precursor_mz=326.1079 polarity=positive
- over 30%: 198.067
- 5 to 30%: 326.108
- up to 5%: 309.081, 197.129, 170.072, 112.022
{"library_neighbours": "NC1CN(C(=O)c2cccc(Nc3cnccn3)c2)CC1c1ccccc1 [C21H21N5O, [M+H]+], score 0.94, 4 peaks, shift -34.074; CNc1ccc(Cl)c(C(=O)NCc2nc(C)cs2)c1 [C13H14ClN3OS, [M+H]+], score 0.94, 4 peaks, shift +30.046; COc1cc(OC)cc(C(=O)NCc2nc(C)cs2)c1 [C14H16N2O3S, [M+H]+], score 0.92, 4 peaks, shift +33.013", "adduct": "[M+H]+", "formula": "C16H15N5OS", "smiles": "Cc1csc(CNC(=O)c2cccc(Nc3ncccn3)c2)n1", "instrument": "Bruker timsTOF Pro 2", "collision_energy": "20 eV"}
